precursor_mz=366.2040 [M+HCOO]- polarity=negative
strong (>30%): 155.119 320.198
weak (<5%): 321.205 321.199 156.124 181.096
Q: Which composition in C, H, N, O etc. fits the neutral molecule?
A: C17H27N3O3
Q: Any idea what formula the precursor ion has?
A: C18H28N3O5-
Q: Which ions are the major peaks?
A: 320.198 C17H26N3O3-; 155.119 C8H15N2O-
Q: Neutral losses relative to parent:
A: CH2O2 (formic acid from the adduct) to 320.198
Q: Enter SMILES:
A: Cc1cc(C(C)NC(=O)NCC(=O)NC2CCCCC2)c(C)o1
Q: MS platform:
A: Bruker timsTOF Pro 2
Q: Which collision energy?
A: stepped 20/40/60 eV
Q: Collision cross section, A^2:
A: 191.5
